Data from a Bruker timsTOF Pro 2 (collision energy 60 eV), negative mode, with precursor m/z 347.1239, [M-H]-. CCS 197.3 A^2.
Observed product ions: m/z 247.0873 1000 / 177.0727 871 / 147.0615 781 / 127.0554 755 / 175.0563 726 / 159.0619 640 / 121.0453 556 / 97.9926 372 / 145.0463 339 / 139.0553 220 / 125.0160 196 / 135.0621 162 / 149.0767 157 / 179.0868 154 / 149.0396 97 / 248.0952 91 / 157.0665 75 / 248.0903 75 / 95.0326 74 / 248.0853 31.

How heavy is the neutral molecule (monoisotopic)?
348.1308
Formula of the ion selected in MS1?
C18H20FN2O2S-
Annotate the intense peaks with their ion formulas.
177.0727 C11H10FO-; 147.0615 C10H8F-; 127.0554 C10H7-
Peak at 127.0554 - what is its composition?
C10H7-
What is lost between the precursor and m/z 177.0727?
C7H10N2OS
Predicted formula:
C18H21FN2O2S
double_bond_equivalents:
9
What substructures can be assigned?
amide, benzene ring, thiazole, aryl fluoride
2D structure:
CC(C)c1cnc(NC(=O)C2(c3ccc(F)cc3)CCOCC2)s1
